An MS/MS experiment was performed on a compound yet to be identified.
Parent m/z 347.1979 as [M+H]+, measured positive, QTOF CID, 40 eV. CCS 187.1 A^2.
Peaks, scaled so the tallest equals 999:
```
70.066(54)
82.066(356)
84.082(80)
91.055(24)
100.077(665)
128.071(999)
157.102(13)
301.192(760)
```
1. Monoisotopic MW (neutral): 346.1893
2. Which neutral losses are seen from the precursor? CH2O2 (formic acid (or H2O + CO)) to 301.192
3. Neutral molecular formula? C19H26N2O4
4. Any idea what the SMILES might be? O=C(CN1CCCC1C(=O)O)NCC1(c2ccccc2)CCOCC1
